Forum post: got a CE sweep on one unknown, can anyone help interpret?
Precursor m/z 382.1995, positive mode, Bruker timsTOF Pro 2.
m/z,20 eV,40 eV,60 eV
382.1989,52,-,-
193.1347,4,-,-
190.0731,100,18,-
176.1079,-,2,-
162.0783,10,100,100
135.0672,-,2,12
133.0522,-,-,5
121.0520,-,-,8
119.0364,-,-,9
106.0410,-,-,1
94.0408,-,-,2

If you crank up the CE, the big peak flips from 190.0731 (C8H8N5O+) to 162.0783 (C7H8N5+).
ADDUCT	[M+H]+
FRAGMENTS	190.0731 C8H8N5O+, 162.0783 C7H8N5+
FORMULA	C19H23N7O2
SMILES	COc1ccccc1N1CCC(NC(=O)CN(C)c2ncnc3nc[nH]c23)C1
